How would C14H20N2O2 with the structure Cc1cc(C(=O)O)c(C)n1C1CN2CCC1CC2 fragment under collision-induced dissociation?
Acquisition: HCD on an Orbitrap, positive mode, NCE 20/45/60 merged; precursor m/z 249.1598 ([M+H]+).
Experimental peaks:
ABUNDANT (> 30 %)	108.0807, 249.1595
LESS ABUNDANT (5–30 %)	82.0650, 110.0963, 134.0600, 152.0706
LOW ABUNDANCE (≤ 5 %)	42.0338, 55.0541, 56.0494, 68.0493, 69.0572, 79.0541, 81.0698, 96.0807, 205.1698
